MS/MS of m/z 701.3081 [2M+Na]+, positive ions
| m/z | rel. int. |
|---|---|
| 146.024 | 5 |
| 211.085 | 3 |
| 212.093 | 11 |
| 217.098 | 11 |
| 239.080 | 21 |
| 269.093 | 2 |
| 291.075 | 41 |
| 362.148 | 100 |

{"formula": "C19H21N3O3", "fragments": "362.148 C19H21N3NaO3+, 291.075 C15H12N2NaO3+, 239.080 C12H12N2NaO2+, 211.085 C11H12N2NaO+, 146.024 C8H4NO2+", "groups": "amide; benzene ring; pyrrolidine", "smiles": "C1CCN(C(=O)c2ccccc2NC(=O)c2noc3c2CCCC3)C1", "instrument": "Bruker timsTOF Pro 2", "collision_energy": "60 eV", "ccs": "262.6"}
